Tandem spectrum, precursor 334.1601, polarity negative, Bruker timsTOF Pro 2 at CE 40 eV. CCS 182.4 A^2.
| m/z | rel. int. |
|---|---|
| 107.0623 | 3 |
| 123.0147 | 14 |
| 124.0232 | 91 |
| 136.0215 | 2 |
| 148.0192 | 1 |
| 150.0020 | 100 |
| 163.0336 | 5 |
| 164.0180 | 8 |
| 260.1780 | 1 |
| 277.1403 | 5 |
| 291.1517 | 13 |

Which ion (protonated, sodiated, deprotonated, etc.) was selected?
[M-H]-
Which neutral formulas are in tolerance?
C17H25N3O2S (+1.9 ppm), C14H23F6NO (-3.0 ppm), C10H25F3N5O2P (-7.2 ppm), C14H27Cl2N5 (+9.0 ppm); 36 CHNOPSFCl formulas within 10 ppm
Neutral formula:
C17H25N3O2S
What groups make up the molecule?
amide, tertiary amine, thioether, benzene ring
Can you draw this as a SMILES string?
CN(CC(=O)Nc1ccccc1SCC(N)=O)C1CCCCC1
Title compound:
2-[(2-{2-[cyclohexyl(methyl)amino]acetamido}phenyl)sulfanyl]acetamide
